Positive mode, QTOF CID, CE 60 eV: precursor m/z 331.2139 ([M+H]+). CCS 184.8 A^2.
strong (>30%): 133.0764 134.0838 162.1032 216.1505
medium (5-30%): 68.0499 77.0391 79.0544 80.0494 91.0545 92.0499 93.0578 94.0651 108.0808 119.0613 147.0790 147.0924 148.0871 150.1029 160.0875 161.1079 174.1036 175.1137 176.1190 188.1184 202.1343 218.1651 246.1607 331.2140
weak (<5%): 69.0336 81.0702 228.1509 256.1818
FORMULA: C18H26N4O2
SMILES: Cc1cc(N2CCC(C3OCCC3C(N)=O)CC2)nc(C2CC2)n1
